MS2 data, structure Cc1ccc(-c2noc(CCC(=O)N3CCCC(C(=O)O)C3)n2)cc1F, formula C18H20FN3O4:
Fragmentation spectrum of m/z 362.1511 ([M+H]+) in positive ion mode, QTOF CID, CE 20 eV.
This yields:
112.076/3(C6H10NO+)  130.087/3(C6H12NO2+)  184.098/2  205.079/8(C11H10FN2O+)  212.092/100  233.073/22(C12H10FN2O2+)  344.141/6(C18H19FN3O3+)  362.152/59(C18H21FN3O4+)
